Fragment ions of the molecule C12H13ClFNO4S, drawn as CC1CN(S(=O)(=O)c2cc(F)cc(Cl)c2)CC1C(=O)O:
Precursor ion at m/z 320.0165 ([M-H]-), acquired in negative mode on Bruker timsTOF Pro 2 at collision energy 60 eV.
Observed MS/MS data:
ms2:
- {mz: 128.9906, rel_int: 100}
- {mz: 144.0025, rel_int: 6}
- {mz: 144.9862, rel_int: 2}
- {mz: 192.9539, rel_int: 57}
- {mz: 207.9669, rel_int: 4}
Collision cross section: 174.1
